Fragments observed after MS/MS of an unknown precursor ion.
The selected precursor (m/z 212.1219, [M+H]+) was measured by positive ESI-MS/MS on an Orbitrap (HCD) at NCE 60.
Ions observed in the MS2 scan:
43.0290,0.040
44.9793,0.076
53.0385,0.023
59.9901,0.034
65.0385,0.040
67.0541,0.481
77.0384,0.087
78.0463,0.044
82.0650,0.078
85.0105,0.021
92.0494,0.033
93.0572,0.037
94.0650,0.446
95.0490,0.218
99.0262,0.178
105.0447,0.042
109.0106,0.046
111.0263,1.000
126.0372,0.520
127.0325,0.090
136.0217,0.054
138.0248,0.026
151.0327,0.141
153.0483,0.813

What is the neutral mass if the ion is [M+H]+? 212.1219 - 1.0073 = 211.1146 Da.
Candidates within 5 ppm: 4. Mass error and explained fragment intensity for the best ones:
C10H17N3S +1.4 ppm, 95%
C9H19ClFNO +3.3 ppm, 20%
C7H18FN3OS -4.0 ppm, 4%
C8H19FNO2P +4.2 ppm, 3%
m/z 126.0372 fits C10H17N3S (as C6H8NS+) and rules out C9H19ClFNO.
The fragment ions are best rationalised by C10H17N3S (delta +1.4 ppm, RDBE 4).
Fragment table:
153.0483 C7H9N2S+, loss of C3H9N
151.0327 C7H7N2S+, loss of C3H11N
136.0217 C7H6NS+, loss of C3H12N2
127.0325 C5H7N2S+, loss of C5H11N
126.0372 C6H8NS+, loss of C4H10N2
109.0106 C6H5S+, loss of C4H13N3
82.0650 C5H8N+, loss of C5H10N2S
78.0463 C6H6+, loss of C4H12N3S
67.0541 C5H7+, loss of C5H11N3S
Fragment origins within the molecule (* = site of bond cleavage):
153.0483 *C1CCc2nc(N)sc2C1
151.0327 *C1CCc2nc(N)sc2C1
136.0217 *c1nc2c(s1)CC(*)CC2
Compound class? Organic nitrogen compounds > Organonitrogen compounds > Amines
Formula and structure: C10H17N3S; CCCNC1CCc2nc(N)sc2C1
